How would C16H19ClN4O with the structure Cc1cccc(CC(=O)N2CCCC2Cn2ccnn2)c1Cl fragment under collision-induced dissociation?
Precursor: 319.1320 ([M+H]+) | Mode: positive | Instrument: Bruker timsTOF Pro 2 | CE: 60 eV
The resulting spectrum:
Product m/z,height,Ion
77.039,9,C6H5+
84.081,18,C5H10N+
103.055,23,C8H7+
104.062,8,C8H8+
139.032,100,C8H8Cl+
